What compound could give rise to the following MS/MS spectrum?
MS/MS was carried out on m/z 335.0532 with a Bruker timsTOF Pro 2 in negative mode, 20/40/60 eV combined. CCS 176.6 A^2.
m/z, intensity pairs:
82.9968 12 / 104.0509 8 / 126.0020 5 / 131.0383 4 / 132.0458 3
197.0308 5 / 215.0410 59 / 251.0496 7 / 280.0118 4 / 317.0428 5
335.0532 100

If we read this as [M-H]-, the neutral should be 335.0532 + 1.0073 = 336.0605 Da.
With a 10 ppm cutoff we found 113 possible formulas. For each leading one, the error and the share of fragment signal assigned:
C13H10F2N6OS 0.0 ppm, 86%
C15H16N2O3S2 +0.7 ppm, 86%
C14H16Cl2F2N2O -0.9 ppm, 78%
C10H11F3N6O2S -3.4 ppm, 78%
Rather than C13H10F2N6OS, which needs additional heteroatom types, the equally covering C15H16N2O3S2 is selected (+0.7 ppm, RDBE 9).
Annotated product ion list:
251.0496 C11H11N2O3S-, loss of C4H4S
215.0410 C12H9NOS-, loss of C3H6NO2S
126.0020 C5H4NOS-, loss of C10H11NO2S
104.0509 C7H6N-, loss of C8H9NO3S2
82.9968 C4H3S-, loss of C11H12N2O3S
Substructure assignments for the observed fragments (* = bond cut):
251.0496 *C(=O)Nc1cccc(S(=O)(=O)NC2CC2)c1C
215.0410 *c1cccc(NC(=O)c2ccsc2)c1C
126.0020 *NC(=O)c1ccsc1
104.0509 *Nc1cccc(*)c1C
Name: N-[3-(cyclopropylsulfamoyl)-2-methylphenyl]thiophene-3-carboxamide; Formula: C15H16N2O3S2; SMILES: Cc1c(NC(=O)c2ccsc2)cccc1S(=O)(=O)NC1CC1
